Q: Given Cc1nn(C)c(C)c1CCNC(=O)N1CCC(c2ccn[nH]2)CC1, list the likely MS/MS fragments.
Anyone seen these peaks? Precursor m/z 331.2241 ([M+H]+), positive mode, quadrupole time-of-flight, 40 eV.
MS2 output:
<peaks>
81.045,13
95.061,6
107.061,6
108.081,3
109.078,3
121.077,7
133.076,3
135.092,100
137.108,52
149.071,5
150.068,2
150.103,15
152.119,42
154.135,18
178.098,39
180.114,10
</peaks>
CCS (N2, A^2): 169.4
